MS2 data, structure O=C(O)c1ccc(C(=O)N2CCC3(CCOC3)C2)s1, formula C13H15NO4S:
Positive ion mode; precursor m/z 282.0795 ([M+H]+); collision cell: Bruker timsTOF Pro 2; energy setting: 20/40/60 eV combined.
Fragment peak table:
82.9957 / 6 C4H3S+,
110.9906 / 28 C5H3OS+,
154.9803 / 100 C6H3O3S+,
184.0067 / 3 C7H6NO3S+,
282.0801 / 100 C13H16NO4S+
CCS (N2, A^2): 164.1
